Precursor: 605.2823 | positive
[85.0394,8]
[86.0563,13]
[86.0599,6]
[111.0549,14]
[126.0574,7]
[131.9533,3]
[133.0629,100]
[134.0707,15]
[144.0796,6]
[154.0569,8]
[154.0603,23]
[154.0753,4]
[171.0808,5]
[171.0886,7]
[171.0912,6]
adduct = [2M+H]+
formula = C15H18N4O3
rdbe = 9
smiles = COCCn1cc(C(=O)NC2CCc3c(O)cccc32)nn1
instrument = Bruker timsTOF Pro 2
collision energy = 60 eV
ccs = 245.5
